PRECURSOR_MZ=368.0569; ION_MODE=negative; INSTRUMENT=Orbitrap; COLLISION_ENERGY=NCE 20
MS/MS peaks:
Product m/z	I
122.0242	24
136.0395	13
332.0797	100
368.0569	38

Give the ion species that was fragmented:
[M+Cl]-
Provide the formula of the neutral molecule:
C16H16ClN3O3
Fragment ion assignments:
332.0797 C16H15ClN3O3-
Equivalents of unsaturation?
10
Which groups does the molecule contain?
amide; benzene ring; pyridine; aryl chloride
Best-matching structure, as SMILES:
O=C(COc1ccccc1Cl)NCCNC(=O)c1cccnc1
